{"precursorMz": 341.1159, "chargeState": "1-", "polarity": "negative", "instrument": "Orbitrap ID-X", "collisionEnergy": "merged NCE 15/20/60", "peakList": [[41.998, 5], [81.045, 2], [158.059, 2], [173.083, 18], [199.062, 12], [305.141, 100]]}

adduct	[M+Cl]-
formula	C18H18N4O
fragments	305.141 C18H17N4O-, 199.062 C10H7N4O-, 173.083 C9H9N4-, 41.998 CNO-
smiles	c1(-n2ccnc2C)ccc(NC(=O)c2cc(C)ccc2C)cn1
